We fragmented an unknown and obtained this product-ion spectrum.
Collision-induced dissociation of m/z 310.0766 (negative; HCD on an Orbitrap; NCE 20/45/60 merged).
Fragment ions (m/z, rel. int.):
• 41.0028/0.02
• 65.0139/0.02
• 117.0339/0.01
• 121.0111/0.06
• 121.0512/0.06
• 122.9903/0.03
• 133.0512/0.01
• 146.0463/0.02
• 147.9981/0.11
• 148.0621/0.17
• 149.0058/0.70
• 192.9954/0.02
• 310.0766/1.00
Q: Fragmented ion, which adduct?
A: [M-H]-
Q: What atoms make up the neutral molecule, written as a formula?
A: C15H13N5OS
Q: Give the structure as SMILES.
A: Cn1ncc2c(NCc3cc(-c4ccoc4)cs3)ncnc21
